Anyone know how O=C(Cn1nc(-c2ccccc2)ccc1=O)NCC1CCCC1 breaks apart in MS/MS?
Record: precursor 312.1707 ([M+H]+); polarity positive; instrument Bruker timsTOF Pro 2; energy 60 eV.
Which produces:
77.039: 24 = C6H5+
106.066: 24 = C7H8N+
115.055: 23
127.055: 23
128.051: 22
128.063: 66
129.058: 41
130.066: 100
140.050: 29
157.077: 68 = C10H9N2+
158.061: 20
185.072: 38 = C11H9N2O+
Collision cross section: 180.5
